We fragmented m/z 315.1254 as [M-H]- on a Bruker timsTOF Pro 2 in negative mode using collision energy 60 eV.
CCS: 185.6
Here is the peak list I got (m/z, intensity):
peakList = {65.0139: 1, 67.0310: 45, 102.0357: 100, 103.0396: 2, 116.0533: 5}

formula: C19H16N4O
smiles: c1cc(C(=O)NCc2ccc(Cn3cccn3)cc2)ccc1C#N
